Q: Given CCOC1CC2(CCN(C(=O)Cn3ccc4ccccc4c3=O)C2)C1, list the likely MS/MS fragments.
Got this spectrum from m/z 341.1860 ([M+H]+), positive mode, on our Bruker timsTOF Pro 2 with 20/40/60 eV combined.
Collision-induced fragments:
tall [>30%]: [186.0557 [C11H8NO2+]	158.0607 [C10H8NO+]	128.0500 [C9H6N+]]
medium [5-30%]: [156.1386 [C9H18NO+]]
short [<5%]: [101.0390]
